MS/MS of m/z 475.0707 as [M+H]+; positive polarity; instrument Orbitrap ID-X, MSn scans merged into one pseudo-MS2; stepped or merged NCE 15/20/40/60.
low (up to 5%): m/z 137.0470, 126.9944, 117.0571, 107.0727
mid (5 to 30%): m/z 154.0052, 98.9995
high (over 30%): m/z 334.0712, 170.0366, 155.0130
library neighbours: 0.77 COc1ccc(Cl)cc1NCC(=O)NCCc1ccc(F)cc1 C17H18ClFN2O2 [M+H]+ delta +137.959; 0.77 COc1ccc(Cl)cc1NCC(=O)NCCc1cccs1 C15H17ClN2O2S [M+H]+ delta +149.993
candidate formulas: C20H15FN4O7S (-2.4 ppm), C15H14Cl2F2N10O2 (-2.5 ppm), C22H19ClN2O6S (-3.8 ppm); 245 CHNOPSFCl formulas within 5 ppm
formula: C22H19ClN2O6S
fragments: 170.0366 C8H9ClNO+, 154.0052 C7H5ClNO+, 98.9995 C5H4Cl+
groups: amide; methoxy; aniline nitrogen; sulfonamide; benzene ring; aryl chloride
smiles: COc1ccc(Cl)cc1N(CC(=O)Nc1ccc2c(c1)OCO2)S(=O)(=O)c1ccccc1
